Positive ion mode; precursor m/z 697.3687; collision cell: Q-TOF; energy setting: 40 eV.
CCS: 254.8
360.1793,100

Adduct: [2M+Na]+
Formula: C19H23N5O
Fragments: 360.1793 C19H23N5NaO+
